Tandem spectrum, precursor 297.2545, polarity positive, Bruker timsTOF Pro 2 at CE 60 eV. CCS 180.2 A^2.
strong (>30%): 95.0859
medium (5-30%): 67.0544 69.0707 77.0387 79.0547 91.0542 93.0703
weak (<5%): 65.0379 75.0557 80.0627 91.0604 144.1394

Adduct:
[M+H]+
Monoisotopic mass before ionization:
296.2464
What's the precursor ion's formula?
C17H33N2O2+
Interpreted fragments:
95.0859 C7H11+, 93.0703 C7H9+, 91.0542 C7H7+, 80.0627 C6H8+, 79.0547 C6H7+, 69.0707 C5H9+, 67.0544 C5H7+
m/z 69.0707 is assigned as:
C5H9+
Which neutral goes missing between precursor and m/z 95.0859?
C10H22N2O2
Chemical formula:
C17H32N2O2
Total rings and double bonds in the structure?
3
Substructure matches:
alcohol; urea
What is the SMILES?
CN(C(=O)NCC1CCCCCC1)C1CCC(CO)CC1
Common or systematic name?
1-(cycloheptylmethyl)-3-[4-(hydroxymethyl)cyclohexyl]-3-methylurea
